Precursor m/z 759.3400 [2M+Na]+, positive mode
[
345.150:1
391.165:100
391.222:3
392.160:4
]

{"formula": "C19H21FN6O", "fragments": "391.165 C19H21FN6NaO+", "instrument": "Bruker timsTOF Pro 2", "collision_energy": "stepped 20/40/60 eV", "ccs": "261.5"}
